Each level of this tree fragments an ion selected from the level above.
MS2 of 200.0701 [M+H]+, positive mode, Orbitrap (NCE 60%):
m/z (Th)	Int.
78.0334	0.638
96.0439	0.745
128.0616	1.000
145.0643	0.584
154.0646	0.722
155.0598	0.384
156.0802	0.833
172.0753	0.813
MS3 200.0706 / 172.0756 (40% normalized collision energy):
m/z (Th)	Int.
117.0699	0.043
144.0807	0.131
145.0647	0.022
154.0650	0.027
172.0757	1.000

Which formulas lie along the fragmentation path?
C12H10NO2+, minus CO gives C11H10NO+
Q: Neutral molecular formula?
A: C12H9NO2
Q: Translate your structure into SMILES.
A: O=C(O)c1ccncc1-c1ccccc1
Q: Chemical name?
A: 3-Phenylisonicotinic acid
